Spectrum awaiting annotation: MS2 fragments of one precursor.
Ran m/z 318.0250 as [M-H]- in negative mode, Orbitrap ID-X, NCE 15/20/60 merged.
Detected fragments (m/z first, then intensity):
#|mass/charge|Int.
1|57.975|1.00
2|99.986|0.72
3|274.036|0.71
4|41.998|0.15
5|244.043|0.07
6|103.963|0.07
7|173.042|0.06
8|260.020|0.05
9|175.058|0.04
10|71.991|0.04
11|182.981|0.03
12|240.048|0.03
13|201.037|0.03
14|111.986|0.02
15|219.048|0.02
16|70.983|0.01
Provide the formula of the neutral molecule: C15H13NO3S2
Suggested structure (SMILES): C1(=S)SC(=CC(C)=Cc2ccccc2)C(=O)N1CC(=O)O
Which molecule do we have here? Epalrestate
